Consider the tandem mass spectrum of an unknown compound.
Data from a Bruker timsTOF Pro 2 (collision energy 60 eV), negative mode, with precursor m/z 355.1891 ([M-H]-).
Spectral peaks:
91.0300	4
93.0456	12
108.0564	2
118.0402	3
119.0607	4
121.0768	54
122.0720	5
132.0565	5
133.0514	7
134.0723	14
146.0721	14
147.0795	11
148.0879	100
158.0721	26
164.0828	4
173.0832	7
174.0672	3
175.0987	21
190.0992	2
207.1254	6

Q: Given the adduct [M-H]-, what is the neutral mass? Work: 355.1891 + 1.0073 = 356.1964 Da.
Tolerance 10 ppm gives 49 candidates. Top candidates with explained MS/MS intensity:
C18H24N6O2 +0.8 ppm, 100%
C13H25ClN10 +3.3 ppm, 100%
C17H28N2O6 +4.6 ppm, 100%
C16H23F3N6 +7.7 ppm, 100%
Fragment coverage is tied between C18H24N6O2 and C13H25ClN10; the assignment is C18H24N6O2 (+0.8 ppm, RDBE 10).
Fragment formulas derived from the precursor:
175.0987 C9H11N4-, loss of C9H12N2O2
158.0721 C9H8N3-, loss of C9H15N3O2
148.0879 C8H10N3-, loss of C10H13N3O2
146.0721 C8H8N3-, loss of C10H15N3O2
134.0723 C7H8N3-, loss of C11H15N3O2
121.0768 C7H9N2-, loss of C11H14N4O2
93.0456 C5H5N2-, loss of C13H18N4O2
Fragments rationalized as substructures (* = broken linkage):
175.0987 *C1CC(c2nc(C3CC3)n[nH]2)N(*)C1
134.0723 *CC(*)c1nc(C2CC2)n[nH]1
121.0768 *c1[nH]nc2c1CCCC2
Note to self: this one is COC1CC(c2nc(C3CC3)n[nH]2)N(C(=O)c2[nH]nc3c2CCCC3)C1, C18H24N6O2.
